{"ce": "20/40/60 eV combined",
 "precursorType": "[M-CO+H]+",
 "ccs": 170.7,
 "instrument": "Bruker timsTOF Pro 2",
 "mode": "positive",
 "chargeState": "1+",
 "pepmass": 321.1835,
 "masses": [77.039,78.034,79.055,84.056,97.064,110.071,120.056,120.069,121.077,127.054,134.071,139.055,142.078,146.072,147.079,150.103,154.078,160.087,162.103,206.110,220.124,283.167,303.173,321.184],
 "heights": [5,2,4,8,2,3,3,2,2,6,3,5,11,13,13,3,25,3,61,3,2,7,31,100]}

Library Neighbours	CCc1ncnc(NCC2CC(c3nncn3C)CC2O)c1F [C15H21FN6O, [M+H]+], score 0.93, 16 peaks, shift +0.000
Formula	C19H20N6O
Fragments	162.103 C9H12N3+; 160.087 C9H10N3+; 147.079 C8H9N3+; 146.072 C8H8N3+; 77.039 C6H5+
Groups	amide, nitrile, benzene ring, imidazole, pyrazole
Smiles	c1cc2c(cc1C#N)nc(NC(=O)c1cc(C3CC3)nn1CC)n2CC
